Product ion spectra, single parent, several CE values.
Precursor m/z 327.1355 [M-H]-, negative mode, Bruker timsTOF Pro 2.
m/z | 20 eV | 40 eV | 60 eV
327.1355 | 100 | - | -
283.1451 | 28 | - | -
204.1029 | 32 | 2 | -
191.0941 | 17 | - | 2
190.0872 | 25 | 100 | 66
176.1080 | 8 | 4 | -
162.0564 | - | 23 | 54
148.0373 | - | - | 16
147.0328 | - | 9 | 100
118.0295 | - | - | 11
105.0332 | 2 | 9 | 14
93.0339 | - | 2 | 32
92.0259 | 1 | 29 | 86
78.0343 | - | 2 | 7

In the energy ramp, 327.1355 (C18H19N2O4-) starts as the base peak and 147.0328 (C8H5NO2-) ends as it.
{"formula": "C18H20N2O4", "smiles": "CCCC(NC(=O)c1cccc(OCc2cccnc2)c1)C(=O)O"}
